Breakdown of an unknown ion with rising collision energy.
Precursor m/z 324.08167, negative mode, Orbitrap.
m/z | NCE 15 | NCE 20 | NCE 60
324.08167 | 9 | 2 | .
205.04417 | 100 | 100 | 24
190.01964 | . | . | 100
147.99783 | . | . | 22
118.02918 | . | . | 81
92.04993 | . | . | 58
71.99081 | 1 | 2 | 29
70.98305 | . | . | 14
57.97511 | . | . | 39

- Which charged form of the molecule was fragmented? [M-H]-
- What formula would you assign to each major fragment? 205.04417 C10H9N2OS-, 118.02918 C7H4NO-, 92.04993 C6H6N-
- Write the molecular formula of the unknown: C17H15N3O2S
- Propose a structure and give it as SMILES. COc1ccc(-c2csc(NC(=O)Nc3ccccc3)n2)cc1
